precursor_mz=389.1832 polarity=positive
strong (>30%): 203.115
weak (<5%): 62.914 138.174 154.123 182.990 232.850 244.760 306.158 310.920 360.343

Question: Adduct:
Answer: [M+Na]+
Question: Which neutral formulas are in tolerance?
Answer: C22H26N2O3 (-1.0 ppm), C16H32Cl2N4O (-3.7 ppm), C15H31FN4OS2 (+4.5 ppm), C20H23FN6 (-7.8 ppm); 52 CHNOPSFCl formulas within 10 ppm
Question: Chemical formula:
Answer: C22H26N2O3
Question: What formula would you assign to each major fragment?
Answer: 203.115 C10H16N2NaO+
Question: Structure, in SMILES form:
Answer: COc1c(C)cnc(CN(C)C(=O)C2CC23CCOc2ccccc23)c1C
Question: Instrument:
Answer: Bruker timsTOF Pro 2
Question: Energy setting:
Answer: 20 eV
Question: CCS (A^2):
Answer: 200.4
